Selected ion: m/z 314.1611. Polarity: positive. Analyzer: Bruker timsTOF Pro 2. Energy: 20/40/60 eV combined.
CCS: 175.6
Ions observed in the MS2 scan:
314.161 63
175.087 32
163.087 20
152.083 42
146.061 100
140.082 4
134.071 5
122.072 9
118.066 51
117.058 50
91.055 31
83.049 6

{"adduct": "[M+H]+", "formula": "C16H19N5O2", "rdbe": "10", "smiles": "C(NC(=O)c1cccnc1C1CC1)C1CCOC1c1ncn[nH]1", "name": "2-cyclopropyl-N-{[(2S,3S)-2-(1H-1,2,4-triazol-5-yl)oxolan-3-yl]methyl}pyridine-3-carboxamide"}
